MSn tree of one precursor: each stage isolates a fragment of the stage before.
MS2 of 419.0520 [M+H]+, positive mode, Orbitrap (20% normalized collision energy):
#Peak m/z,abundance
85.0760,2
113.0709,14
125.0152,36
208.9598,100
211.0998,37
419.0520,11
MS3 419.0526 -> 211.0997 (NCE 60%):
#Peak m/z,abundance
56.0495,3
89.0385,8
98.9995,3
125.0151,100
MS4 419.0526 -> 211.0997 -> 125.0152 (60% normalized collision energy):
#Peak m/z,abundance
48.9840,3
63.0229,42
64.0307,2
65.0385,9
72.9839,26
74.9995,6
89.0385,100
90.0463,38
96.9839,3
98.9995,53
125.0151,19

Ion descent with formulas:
C20H21BrClN2O+ -(C9H5BrO)-> C11H16ClN2+ -(C4H10N2)-> C7H6Cl+
formula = C20H20BrClN2O
smiles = O=C(C=Cc1ccc(Br)cc1)N1CCN(Cc2ccc(Cl)cc2)CC1
